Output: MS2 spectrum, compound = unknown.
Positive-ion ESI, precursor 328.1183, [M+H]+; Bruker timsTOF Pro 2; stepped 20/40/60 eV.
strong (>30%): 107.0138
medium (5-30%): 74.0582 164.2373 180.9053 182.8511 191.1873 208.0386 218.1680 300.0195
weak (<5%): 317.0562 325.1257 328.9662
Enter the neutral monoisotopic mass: 327.1107. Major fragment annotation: 107.0138 C6H3O2+. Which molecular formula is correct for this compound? C18H17NO5. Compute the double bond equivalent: 11. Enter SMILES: COC(=O)c1c(C)cccc1NC(=O)c1ccc2c(c1)OCCO2.
